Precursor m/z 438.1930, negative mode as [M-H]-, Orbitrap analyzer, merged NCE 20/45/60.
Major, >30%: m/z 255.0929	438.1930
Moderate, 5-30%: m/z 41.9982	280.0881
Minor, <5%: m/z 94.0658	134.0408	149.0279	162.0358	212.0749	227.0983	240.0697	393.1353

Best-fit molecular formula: C23H26FN5O3. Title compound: Vorolanib. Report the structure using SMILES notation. Cc1[nH]c(C=C2C(=O)Nc3ccc(F)cc32)c(C)c1C(=O)NC1CCN(C(=O)N(C)C)C1.
